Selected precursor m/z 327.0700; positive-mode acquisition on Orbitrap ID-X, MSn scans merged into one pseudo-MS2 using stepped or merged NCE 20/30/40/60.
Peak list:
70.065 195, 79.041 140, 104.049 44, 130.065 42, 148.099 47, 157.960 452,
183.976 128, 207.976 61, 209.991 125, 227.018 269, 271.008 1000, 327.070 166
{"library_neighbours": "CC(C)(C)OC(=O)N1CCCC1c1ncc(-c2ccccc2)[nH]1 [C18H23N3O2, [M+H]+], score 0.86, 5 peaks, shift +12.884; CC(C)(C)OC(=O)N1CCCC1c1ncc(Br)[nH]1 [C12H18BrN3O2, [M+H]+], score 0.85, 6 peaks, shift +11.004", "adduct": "[M+H]+", "formula": "C14H19BrN2O2", "fragments": "271.008 C10H12BrN2O2+, 227.018 C9H12BrN2+, 209.991 C9H9BrN+, 207.976 C9H7BrN+, 183.976 C7H7BrN+, 157.960 C5H5BrN+, 79.041 C5H5N+, 70.065 C4H8N+", "diagnostic_ions": "70.065 = pyrrolinium (proline/pyrrolidine immonium)", "smiles": "c1c(Br)cncc1C1CCCN1C(=O)OC(C)(C)C"}
